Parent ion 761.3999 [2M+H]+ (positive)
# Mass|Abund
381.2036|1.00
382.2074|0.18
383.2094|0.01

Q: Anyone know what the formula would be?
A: C20H24N6O2
Q: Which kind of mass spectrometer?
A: Bruker timsTOF Pro 2
Q: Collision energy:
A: 20 eV
Q: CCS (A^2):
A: 281.8
